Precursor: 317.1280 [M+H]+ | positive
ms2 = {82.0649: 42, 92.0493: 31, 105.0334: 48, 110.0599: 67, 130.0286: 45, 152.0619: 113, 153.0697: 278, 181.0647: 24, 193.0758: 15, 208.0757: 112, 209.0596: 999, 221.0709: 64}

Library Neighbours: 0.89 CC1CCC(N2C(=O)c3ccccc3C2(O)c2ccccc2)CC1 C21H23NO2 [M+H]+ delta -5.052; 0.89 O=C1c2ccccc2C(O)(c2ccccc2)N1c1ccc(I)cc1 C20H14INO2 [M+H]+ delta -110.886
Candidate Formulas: C12H17F5N2O2 (-0.9 ppm), C20H16N2O2 (-1.4 ppm), C12H18ClFN6O (-2.3 ppm), C10H22FN2O6P (+2.4 ppm), C9H18F2N4O6 (+4.1 ppm); 27 CHNOPSFCl formulas within 5 ppm
Formula: C20H16N2O2
Fragments: 221.0709 C14H9N2O+; 209.0596 C14H9O2+; 208.0757 C14H10NO+; 153.0697 C12H9+; 152.0619 C12H8+; 130.0286 C8H4NO+; 105.0334 C7H5O+; 92.0493 C6H6N+
Smiles: O=C(NCc1cccnc1)c1ccccc1C(=O)c1ccccc1
Name: 2-benzoyl-N-(3-pyridinylmethyl)benzamide
Instrument: Orbitrap ID-X
Collision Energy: NCE 60
